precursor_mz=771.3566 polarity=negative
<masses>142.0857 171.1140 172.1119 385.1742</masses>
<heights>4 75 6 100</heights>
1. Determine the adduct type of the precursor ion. [2M-H]-
2. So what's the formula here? C19H25F3N2O3
3. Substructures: carboxylic acid, amide, tertiary amine, benzene ring, piperidine, trifluoromethyl
4. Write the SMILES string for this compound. CC(CC(=O)N1CCC(N(C)CC(=O)O)CC1)c1ccccc1C(F)(F)F
5. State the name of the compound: 2-[methyl(1-{3-[2-(trifluoromethyl)phenyl]butanoyl}piperidin-4-yl)amino]acetic acid
6. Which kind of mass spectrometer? Bruker timsTOF Pro 2
7. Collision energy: 60 eV
8. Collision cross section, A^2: 266.0
